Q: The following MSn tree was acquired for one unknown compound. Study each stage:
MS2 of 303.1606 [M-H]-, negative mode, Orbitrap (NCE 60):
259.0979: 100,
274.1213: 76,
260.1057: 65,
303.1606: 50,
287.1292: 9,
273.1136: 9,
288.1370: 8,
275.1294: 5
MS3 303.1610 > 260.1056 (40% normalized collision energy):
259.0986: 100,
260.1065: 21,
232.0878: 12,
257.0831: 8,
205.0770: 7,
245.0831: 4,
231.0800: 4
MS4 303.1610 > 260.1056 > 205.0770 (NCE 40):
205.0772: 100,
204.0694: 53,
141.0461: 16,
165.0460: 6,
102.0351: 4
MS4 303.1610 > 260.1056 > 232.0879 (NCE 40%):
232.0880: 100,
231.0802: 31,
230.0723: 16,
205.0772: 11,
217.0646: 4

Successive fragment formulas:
C19H19N4- -(C3H7)-> C16H12N4- -(CH2N)-> C15H10N3-
Chemical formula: C19H20N4. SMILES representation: CCCc1nc2c(C)cc(-c3nc4ccccc4n3C)cc2[nH]1.
